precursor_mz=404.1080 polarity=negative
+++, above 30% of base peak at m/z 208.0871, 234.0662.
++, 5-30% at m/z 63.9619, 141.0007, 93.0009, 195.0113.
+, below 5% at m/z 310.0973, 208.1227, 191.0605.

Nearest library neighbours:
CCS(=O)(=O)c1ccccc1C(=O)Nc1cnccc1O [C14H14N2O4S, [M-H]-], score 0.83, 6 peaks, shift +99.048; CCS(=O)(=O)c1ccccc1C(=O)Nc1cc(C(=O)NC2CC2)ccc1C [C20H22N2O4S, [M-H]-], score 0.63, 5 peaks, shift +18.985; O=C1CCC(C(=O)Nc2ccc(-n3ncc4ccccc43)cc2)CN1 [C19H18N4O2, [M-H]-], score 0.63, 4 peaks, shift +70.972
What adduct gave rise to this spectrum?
[M-H]-
Possible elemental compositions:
C30H15NO (-0.2 ppm), C16H25Cl2N5OS (-1.0 ppm), C22H19N3O3S (+1.4 ppm), C12H17F2N9O3S (+2.4 ppm); 86 CHNOPSFCl formulas within 5 ppm
Anyone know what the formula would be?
C22H19N3O3S
Key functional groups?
amide, sulfone, benzene ring, imidazole
Compound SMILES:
CCS(=O)(=O)c1ccccc1C(=O)Nc1ccccc1-c1nc2ccccc2[nH]1
Instrument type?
Orbitrap ID-X
Collision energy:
NCE 60
